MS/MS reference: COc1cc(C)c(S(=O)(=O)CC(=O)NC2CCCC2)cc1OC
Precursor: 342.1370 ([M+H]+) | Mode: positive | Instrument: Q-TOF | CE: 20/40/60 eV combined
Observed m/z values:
* 77.0390  2
* 79.0547  3
* 81.0701  5
* 86.0968  5
* 91.0549  13
* 94.0418  4
* 107.0501  5
* 109.0655  22
* 131.0865  18
* 136.0531  2
* 137.0606  31
* 150.0681  6
* 151.0754  6
* 152.0841  100
* 165.0917  19
* 196.1087  3
* 274.0743  2
* 278.1752  5
* 342.1376  6
CCS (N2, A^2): 183.9
